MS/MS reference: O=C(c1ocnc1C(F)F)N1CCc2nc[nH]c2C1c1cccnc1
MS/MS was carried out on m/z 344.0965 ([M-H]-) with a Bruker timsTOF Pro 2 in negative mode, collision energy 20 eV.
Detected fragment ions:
strong (>30%): 161.0167
medium (5-30%): 225.0764 170.0720
weak (<5%): 170.0769 344.0950
CCS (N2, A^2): 175.6
